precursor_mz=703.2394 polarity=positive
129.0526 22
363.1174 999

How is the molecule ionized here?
[2M+Na]+
Empirical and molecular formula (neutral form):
C16H21FN2O3S
Tentative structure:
O=C(CN1CCS(=O)(=O)CC1)N1CCCC1c1ccc(F)cc1
Instrument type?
Bruker timsTOF Pro 2
Collision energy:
60 eV
CCS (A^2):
241.0
